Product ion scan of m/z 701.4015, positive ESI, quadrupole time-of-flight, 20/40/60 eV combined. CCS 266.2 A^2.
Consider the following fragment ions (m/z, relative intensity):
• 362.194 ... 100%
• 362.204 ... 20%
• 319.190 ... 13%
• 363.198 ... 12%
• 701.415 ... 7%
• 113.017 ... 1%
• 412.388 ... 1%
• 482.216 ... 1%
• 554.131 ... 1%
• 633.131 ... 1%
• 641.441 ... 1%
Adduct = [2M+Na]+
Formula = C19H25N5O
Groups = amide, secondary amine, benzene ring, pyrrolidine, pyrimidine
Smiles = Cc1cccc(CNC2CCN(c3nc(C(N)=O)nc(C)c3C)C2)c1
Name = 4,5-dimethyl-6-[(3R)-3-{[(3-methylphenyl)methyl]amino}pyrrolidin-1-yl]pyrimidine-2-carboxamide
